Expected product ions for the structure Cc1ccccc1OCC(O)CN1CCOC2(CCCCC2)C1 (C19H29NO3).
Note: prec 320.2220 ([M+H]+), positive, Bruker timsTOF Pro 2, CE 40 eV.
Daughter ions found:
above 30% of base peak: 95.086 [C7H11+] / 88.076 [C4H10NO+] / 320.223 [C19H30NO3+] / 124.113 [C8H14N+] / 147.081 [C10H11O+] / 168.139 [C10H18NO+] / 119.086 [C9H11+]. 5-30%: 121.065 [C8H9O+] / 130.087 [C6H12NO2+] / 100.076 [C5H10NO+] / 226.144 [C12H20NO3+] / 74.061 [C3H8NO+].
Collision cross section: 179.2
